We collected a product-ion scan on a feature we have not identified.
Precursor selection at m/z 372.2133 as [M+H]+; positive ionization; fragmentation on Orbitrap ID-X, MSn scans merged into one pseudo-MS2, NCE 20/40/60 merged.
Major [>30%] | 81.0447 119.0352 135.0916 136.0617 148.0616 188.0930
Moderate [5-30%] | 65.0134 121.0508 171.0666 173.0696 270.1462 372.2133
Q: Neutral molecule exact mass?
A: 371.2070
Q: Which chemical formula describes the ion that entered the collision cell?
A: C18H26N7O2+
Q: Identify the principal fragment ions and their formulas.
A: 148.0616 C6H6N5+; 136.0617 C5H6N5+; 135.0916 C8H11N2+
Q: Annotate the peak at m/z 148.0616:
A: C6H6N5+
Q: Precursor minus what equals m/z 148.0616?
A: C12H20N2O2
Q: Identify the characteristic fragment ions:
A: 136.0617 = protonated adenine
Q: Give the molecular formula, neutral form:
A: C18H25N7O2
Q: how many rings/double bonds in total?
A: 10
Q: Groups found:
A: alcohol, piperidine, imidazole, pyrazole, pyrimidine
Q: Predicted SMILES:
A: C1CCC(c2ccn[nH]2)CN1c1ncnc2c1ncn2CC(C)(CO)CO
